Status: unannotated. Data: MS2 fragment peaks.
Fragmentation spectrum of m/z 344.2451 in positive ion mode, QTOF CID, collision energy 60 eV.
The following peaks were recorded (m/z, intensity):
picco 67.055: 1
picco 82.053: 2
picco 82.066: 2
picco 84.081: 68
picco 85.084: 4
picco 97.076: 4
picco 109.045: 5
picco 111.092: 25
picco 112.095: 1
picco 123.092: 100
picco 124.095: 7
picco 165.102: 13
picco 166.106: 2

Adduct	[M+H]+
Neutral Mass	343.2372
Precursor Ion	C19H30N5O+
Fragments	123.092 C7H11N2+; 111.092 C6H11N2+; 84.081 C5H10N+
Diagnostic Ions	84.081 = tetrahydropyridinium (piperidine type)
Formula	C19H29N5O
Rdbe	8
Groups	amide, piperidine, imidazole, pyrazole
Smiles	CCc1nccn1C1CCCN(C(=O)CCc2c(C)nn(C)c2C)C1
